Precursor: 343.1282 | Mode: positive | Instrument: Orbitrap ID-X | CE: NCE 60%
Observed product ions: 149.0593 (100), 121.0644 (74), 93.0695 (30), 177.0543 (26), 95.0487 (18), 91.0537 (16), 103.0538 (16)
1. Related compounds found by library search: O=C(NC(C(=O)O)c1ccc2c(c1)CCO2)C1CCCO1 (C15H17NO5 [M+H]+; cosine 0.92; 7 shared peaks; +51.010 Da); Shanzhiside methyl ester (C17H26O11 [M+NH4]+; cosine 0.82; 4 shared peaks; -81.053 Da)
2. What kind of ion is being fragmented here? [M+H]+
3. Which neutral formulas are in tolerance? C18H18N2O5 (-1.9 ppm), C14H14F4N6 (-2.0 ppm), C8H20Cl2N10O (+3.1 ppm), C9H17F3N8OS (+3.2 ppm); 36 CHNOPSFCl formulas within 5 ppm
4. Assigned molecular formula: C18H18N2O5
5. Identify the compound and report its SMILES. O=C(NC(C(=O)O)c1ccc2c(c1)CCO2)c1noc2c1CCCC2
